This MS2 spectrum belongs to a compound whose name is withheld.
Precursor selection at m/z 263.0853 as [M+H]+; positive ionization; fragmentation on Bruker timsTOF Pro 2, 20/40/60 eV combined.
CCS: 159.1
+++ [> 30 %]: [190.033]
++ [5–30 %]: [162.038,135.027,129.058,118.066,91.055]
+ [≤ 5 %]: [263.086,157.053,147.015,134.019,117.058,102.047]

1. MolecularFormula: C13H14N2O2S
2. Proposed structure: N1(C(=O)c2c[nH]cc2-c2ccc(C)s2)CC(O)C1
